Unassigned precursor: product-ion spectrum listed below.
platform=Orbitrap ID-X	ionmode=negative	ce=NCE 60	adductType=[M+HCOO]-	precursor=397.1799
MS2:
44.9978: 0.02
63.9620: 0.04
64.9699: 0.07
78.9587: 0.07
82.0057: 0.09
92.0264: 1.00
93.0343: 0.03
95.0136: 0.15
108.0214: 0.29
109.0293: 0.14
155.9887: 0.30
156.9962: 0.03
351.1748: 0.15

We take [M+HCOO]-, so the intact neutral weighs 397.1799 - 44.9982 = 352.1817 Da.
22 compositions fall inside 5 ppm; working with C18H28N2O3S (-1.0 ppm; RDBE 6).
Explaining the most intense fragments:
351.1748 C18H27N2O3S-, loss of formic acid from the adduct (CH2O2)
155.9887 C6H4O3S-, loss of C13H25N2O2
92.0264 C6H4O-, loss of C13H25N2O4S
64.9699 HO2S-, loss of C19H28N2O3
63.9620 O2S-, loss of C19H29N2O3
Which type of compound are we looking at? Benzene and substituted derivatives / Benzenesulfonamides
ID: CC1CCN(CCC2CCCN2S(=O)(=O)c2cccc(O)c2)CC1  FORMULA: C18H28N2O3S
